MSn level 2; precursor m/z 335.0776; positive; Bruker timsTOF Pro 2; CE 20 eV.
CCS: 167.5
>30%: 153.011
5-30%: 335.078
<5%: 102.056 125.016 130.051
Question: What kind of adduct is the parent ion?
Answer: [M+H]+
Question: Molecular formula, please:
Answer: C14H14ClF3N2O2
Question: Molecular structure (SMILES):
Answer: C(=O)(c1cccc(Cl)c1C)N1CC(C(N)=O)C(C(F)(F)F)C1
